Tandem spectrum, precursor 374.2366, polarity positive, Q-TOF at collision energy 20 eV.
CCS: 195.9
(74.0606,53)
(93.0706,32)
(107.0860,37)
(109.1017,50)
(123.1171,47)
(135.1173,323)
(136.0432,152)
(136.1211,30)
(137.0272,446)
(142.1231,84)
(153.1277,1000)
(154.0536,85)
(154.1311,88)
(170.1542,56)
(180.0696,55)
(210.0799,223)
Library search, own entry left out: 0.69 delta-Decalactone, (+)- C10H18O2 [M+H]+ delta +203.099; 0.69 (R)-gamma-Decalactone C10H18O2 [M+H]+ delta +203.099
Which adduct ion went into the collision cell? [M+H]+
Which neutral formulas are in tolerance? C19H35NO4S (+1.7 ppm), C20H28FN5O (+4.1 ppm), C16H31N5O5 (-8.6 ppm); 30 CHNOPSFCl formulas within 10 ppm
What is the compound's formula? C19H35NO4S
Fragment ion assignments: 153.1277 C10H17O+; 137.0272 C4H9O3S+; 135.1173 C10H15+
Structure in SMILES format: CC(COC1CCCC1)CS(=O)(=O)NC1CCOC2(CCCCC2)C1
